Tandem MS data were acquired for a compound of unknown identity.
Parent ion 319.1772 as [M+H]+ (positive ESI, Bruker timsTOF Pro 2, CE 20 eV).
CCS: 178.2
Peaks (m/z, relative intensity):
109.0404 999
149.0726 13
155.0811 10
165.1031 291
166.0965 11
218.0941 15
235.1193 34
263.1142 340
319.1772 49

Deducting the [M+H]+ adduct from the precursor gives 319.1772 - 1.0073 = 318.1699 Da.
For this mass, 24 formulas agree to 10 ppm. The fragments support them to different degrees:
C16H22N4O3 +2.3 ppm, 100%
C14H27N2O4P -2.9 ppm, 100%
C10H23N8O2P +5.5 ppm, 100%
C9H19FN10O2 +7.2 ppm, 100%
Result: C16H22N4O3 (+2.3 ppm, RDBE 8). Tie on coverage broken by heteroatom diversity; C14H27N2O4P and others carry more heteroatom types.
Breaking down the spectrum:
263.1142 C12H15N4O3+, loss of butene (C4H8)
235.1193 C11H15N4O2+, loss of C5H8O
165.1031 C9H13N2O+, loss of C7H10N2O2
109.0404 C5H5N2O+, loss of C11H18N2O2
Final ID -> Cc1cc(C(=O)N(C2CC2)C2CC(=O)NC2=O)nn1C(C)(C)C | C16H22N4O3
